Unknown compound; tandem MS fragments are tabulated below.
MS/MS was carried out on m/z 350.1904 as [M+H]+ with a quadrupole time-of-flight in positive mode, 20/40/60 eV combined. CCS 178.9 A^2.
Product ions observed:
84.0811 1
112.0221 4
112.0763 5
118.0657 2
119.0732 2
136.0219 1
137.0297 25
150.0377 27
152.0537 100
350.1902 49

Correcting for [M+H]+, the parent compound comes out at 350.1904 - 1.0073 = 349.1831 Da.
formula_candidates=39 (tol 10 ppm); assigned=C18H27N3O2S; error=+2.1 ppm; rdbe=7
Which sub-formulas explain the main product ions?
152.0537 C8H10NS+, loss of C10H18N2O2
150.0377 C8H8NS+, loss of C10H20N2O2
137.0297 C7H7NS+, loss of C11H21N2O2
112.0763 C6H10NO+, loss of C12H18N2OS
112.0221 C5H6NS+, loss of C13H22N2O2
Cleavage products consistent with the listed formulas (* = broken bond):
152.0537 *C(c1nc(C)cs1)C1CC1
150.0377 *C(c1nc(C)cs1)C1CC1
137.0297 *c1csc(C(*)C2CC2)n1
112.0221 *C(*)c1nc(C)cs1
Verdict: O=C(NC(c1nc(C)cs1)C1CC1)C1CCN(C(=O)C(C)C)CC1 (formula C18H27N3O2S).
No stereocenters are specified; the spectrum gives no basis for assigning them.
